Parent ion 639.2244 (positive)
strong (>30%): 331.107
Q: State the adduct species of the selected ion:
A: [2M+Na]+
Q: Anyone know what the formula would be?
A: C15H17FN2O4
Q: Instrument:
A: Bruker timsTOF Pro 2
Q: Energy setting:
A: 40 eV
Q: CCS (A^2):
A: 225.0
